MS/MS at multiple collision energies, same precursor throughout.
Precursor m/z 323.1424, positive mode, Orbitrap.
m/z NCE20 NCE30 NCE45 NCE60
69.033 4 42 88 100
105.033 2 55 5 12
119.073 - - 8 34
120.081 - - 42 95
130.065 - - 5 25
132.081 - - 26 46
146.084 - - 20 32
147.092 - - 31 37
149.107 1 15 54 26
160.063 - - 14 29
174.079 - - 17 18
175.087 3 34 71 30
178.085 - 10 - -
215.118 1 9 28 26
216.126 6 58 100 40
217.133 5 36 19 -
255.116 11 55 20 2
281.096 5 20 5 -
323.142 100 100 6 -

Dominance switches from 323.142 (C16H23N2O3S+) to 69.033 (C4H5O+) across the collision energy range.
Which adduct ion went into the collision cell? [M+H]+. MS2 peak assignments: 281.096 C13H17N2O3S+; 255.116 C12H19N2O2S+; 217.133 C13H17N2O+; 216.126 C13H16N2O+; 215.118 C13H15N2O+; 175.087 C10H11N2O+; 174.079 C10H10N2O+; 149.107 C9H13N2+. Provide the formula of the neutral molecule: C16H22N2O3S. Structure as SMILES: CC(C)S(=O)(=O)Nc1ccc2c(c1)CN(C(=O)C1CC1)CC2.
